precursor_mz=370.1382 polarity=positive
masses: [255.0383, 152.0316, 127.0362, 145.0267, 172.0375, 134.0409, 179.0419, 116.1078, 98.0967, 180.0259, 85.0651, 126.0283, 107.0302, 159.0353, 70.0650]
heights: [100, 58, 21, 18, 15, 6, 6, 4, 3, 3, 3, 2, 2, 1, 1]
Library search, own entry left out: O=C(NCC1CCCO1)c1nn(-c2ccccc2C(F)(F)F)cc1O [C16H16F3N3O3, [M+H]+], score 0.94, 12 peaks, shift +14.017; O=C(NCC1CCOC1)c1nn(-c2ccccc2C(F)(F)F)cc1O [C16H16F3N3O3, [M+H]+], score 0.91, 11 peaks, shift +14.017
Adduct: [M+H]+
Formula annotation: C17H18F3N3O3
Which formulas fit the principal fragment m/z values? 255.0383 C11H6F3N2O2+; 179.0419 C9H5F2N2+; 145.0267 C7H4F3+
Deduced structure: c1(O)cn(-c2ccccc2C(F)(F)F)nc1C(=O)N(C)CC1CCCO1
Instrument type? Bruker timsTOF Pro 2
CE: 60 eV
CCS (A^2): 173.7
